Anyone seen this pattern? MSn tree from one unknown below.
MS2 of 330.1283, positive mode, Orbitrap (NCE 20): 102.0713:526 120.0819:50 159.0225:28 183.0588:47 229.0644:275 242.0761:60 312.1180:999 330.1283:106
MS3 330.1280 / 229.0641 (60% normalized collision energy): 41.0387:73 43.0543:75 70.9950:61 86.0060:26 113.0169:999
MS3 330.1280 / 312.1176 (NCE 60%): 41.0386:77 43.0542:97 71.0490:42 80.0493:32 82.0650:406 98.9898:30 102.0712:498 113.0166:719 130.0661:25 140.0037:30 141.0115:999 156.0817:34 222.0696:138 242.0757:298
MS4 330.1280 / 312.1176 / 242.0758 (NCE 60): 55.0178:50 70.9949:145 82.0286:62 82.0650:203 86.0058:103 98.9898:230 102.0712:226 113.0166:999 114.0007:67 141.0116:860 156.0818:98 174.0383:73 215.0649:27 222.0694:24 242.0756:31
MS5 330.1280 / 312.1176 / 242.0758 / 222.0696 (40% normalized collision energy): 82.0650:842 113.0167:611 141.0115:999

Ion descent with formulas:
C14H21FN3O3S+, minus H2O gives C14H19FN3O2S+, minus C4H6O gives C10H13FN3OS+, minus FH gives C10H12N3OS+
1. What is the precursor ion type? [M+H]+
2. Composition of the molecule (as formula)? C14H20FN3O3S
3. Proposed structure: C(=O)(Cc1csc(NC(=O)C(C)C)n1)N1CC(F)CC1CO
